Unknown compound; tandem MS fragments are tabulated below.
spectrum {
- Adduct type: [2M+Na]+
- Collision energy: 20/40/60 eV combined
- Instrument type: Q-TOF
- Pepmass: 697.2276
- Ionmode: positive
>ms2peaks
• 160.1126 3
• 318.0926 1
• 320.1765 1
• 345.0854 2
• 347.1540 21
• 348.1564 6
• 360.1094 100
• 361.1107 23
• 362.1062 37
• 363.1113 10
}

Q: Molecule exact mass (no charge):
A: 337.1193
Q: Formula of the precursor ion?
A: C32H40Cl2N6NaO6+
Q: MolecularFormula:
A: C16H20ClN3O3
Q: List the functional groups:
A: amide; methoxy; benzene ring; pyrazole; aryl chloride
Q: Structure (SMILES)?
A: CCOc1cc(Cl)ccc1CNC(=O)c1c(C)nn(C)c1OC
